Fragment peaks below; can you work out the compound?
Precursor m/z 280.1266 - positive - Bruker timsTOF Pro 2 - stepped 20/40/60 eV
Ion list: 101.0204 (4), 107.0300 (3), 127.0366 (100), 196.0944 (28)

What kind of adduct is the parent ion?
[M+H]+
Which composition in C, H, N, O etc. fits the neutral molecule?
C14H15F2N3O
Annotation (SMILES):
Cc1nnc(CN(Cc2ccc(F)cc2F)C2CC2)o1
Molecule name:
N-[(2,4-difluorophenyl)methyl]-N-[(5-methyl-1,3,4-oxadiazol-2-yl)methyl]cyclopropanamine
